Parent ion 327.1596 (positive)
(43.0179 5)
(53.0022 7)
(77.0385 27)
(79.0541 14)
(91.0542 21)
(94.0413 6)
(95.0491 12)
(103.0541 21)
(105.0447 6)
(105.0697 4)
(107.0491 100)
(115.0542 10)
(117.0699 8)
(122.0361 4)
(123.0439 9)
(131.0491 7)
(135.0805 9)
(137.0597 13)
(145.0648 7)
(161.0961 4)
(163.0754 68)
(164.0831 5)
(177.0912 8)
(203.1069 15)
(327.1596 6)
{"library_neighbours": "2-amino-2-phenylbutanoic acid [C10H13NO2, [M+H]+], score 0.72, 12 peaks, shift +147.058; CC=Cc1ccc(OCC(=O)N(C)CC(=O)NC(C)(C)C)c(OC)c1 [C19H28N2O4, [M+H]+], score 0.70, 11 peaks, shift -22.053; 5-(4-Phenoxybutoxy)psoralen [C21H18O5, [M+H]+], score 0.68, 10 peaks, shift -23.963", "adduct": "[M+H-H2O]+", "formula": "C20H24O5", "fragments": "163.0754 C10H11O2+; 107.0491 C7H7O+; 77.0385 C6H5+", "rdbe": "9", "instrument": "Orbitrap ID-X, MSn scans merged into one pseudo-MS2", "collision_energy": "merged NCE 15/20/40/60"}
